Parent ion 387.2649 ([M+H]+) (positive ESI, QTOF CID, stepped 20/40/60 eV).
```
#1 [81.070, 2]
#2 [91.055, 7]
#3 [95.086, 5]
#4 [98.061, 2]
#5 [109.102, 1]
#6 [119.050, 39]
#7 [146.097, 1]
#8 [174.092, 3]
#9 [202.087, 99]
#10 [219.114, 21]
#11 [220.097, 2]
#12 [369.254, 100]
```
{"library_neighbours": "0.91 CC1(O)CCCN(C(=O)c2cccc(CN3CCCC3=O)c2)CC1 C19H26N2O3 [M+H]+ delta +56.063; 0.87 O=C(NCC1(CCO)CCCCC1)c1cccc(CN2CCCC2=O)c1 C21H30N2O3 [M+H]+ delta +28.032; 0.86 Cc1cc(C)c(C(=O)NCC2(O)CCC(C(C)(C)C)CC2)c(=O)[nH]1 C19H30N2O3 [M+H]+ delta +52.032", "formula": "C23H34N2O3", "smiles": "CC(C)(C)C1CCC(O)(CNC(=O)c2cccc(CN3CCCC3=O)c2)CC1"}
